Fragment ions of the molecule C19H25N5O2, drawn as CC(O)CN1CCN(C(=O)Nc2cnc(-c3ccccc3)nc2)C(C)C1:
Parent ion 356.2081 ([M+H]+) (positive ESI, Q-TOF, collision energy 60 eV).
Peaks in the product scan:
DOMINANT (over 30%): m/z 198.0663 [C11H8N3O+]
INTERMEDIATE (5 to 30%): m/z 84.0804 [C5H10N+] 93.0087 97.0762 [C5H9N2+] 98.0838 [C5H10N2+] 98.0968 [C6H12N+] 104.0498 116.0499 120.0198 [C5H2N3O+] 126.1149 [C7H14N2+] 143.0599 159.1488 [C8H19N2O+] 170.0696 171.0558
MINOR (up to 5%): m/z 77.0385 [C6H5+] 82.0645 [C5H8N+] 102.0915 [C5H12NO+] 116.1062 [C6H14NO+] 128.0498 141.1391 [C8H17N2+]
CCS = 195.6
